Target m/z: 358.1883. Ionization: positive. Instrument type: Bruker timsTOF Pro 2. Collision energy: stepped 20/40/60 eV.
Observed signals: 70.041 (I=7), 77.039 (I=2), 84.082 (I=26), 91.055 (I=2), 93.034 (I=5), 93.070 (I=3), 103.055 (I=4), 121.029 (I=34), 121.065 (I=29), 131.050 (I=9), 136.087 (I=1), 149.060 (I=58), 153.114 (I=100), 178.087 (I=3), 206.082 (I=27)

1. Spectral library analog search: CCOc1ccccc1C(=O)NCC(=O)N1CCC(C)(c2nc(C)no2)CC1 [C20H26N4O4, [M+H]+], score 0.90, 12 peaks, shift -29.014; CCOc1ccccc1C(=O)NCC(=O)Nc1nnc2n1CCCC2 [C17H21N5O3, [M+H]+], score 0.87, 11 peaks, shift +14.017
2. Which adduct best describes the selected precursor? [M+H]+
3. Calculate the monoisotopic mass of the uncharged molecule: 357.1801
4. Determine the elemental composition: C18H23N5O3
5. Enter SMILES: CCOc1ccccc1C(=O)NCC(=O)N1CCCCC1c1nc[nH]n1
